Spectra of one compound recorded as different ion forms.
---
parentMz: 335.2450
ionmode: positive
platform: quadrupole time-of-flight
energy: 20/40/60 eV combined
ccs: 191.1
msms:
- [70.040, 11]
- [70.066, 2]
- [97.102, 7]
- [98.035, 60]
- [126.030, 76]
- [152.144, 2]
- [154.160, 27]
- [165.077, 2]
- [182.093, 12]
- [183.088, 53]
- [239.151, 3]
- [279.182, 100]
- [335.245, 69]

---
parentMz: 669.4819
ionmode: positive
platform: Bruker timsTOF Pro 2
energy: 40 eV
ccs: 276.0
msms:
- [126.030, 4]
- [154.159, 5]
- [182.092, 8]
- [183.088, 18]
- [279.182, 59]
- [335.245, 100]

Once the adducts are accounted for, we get 334.2377 from 335.2450 as [M+H]+; 334.2373 from 669.4819 as [2M+H]+.
Formula	C18H30N4O2
Fragments	from the [2M+H]+ precursor, 335.245 C18H31N4O2+, 279.182 C14H23N4O2+, 183.088 C7H11N4O2+, 182.092 C8H12N3O2+, 154.159 C10H20N+
Smiles	CC1CCC(N(C(=O)Cn2cnn(C(C)(C)C)c2=O)C2CC2)CC1
